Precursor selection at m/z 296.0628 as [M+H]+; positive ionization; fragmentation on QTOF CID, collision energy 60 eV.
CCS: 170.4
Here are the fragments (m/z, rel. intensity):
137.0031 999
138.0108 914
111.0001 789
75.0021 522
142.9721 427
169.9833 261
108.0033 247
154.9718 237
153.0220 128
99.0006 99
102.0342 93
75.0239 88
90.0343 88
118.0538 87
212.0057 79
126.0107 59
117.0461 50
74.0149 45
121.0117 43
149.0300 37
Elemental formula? C13H14ClN3OS
Annotated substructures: amide, benzene ring, aryl chloride
Top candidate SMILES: CC(C)(C)C(=O)Nc1nnc(-c2ccc(Cl)cc2)s1
